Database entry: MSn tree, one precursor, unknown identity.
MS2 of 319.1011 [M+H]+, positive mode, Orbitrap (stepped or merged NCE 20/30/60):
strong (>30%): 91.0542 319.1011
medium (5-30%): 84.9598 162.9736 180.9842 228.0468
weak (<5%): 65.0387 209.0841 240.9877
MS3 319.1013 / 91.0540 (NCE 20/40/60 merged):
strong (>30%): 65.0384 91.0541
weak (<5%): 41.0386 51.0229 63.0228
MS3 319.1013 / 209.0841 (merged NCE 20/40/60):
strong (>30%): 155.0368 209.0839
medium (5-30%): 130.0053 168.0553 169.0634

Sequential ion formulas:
C18H15N4S+, minus C11H8N4S gives C7H7+
Q: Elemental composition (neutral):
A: C18H14N4S
Q: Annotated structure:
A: c1ccc(CSc2nnc3ccc(-c4ccccc4)nn23)cc1
